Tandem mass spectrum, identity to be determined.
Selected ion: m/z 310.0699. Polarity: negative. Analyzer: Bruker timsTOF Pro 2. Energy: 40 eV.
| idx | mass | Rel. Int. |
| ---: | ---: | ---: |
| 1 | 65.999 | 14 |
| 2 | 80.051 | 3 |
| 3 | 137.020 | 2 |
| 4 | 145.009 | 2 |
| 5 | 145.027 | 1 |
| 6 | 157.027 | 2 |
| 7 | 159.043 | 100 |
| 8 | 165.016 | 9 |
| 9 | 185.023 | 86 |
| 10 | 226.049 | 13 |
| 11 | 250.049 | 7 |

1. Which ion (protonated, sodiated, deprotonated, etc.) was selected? [M-H]-
2. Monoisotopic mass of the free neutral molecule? 311.0769
3. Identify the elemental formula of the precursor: C15H11F3NO3-
4. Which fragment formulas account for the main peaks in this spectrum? 250.049 C13H7F3NO-, 226.049 C11H7F3NO-, 80.051 C5H6N-
5. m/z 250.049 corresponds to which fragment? C13H7F3NO-
6. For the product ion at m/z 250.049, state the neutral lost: C2H4O2
7. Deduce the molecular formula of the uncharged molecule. C15H12F3NO3
8. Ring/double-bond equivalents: 9
9. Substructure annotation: carboxylic acid, amide, benzene ring, trifluoromethyl, alkyne
10. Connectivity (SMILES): N(CC#Cc1ccc(C(F)(F)F)cc1)C(=O)C1(C(=O)O)CC1
